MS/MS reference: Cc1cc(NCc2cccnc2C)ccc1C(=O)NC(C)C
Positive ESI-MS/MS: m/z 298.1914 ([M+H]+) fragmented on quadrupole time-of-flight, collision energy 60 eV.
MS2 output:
       质荷比       相对强度
   77.0394         19
   78.0346         10
   79.0552         14
   80.0501          2
   93.0577          2
  106.0660        100
  108.0807          2
  134.0606          4
Collision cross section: 184.2
